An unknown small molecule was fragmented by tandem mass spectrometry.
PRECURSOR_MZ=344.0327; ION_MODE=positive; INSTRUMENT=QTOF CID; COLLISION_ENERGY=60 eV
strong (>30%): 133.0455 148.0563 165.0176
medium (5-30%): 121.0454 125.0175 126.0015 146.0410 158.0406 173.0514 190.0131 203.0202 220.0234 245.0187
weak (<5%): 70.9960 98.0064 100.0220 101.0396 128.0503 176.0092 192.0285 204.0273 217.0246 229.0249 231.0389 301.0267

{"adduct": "[M+H]+", "formula": "C16H10FN3OS2", "smiles": "Cc1csc(-c2nc3cc(-c4ccc(F)cc4)sc3c(=O)[nH]2)n1", "name": "6-(4-fluorophenyl)-2-(4-methyl-1,3-thiazol-2-yl)-3H,4H-thieno[3,2-d]pyrimidin-4-one"}
